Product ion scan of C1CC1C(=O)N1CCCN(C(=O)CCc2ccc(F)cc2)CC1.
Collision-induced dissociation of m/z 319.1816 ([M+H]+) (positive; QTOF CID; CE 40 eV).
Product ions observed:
abundant (over 30%): [101.109 [C5H13N2+]; 126.092 [C7H12NO+]; 251.151]
less abundant (5 to 30%): [75.068; 127.126 [C7H15N2+]; 172.065; 173.081]
low abundance (up to 5%): [226.103]
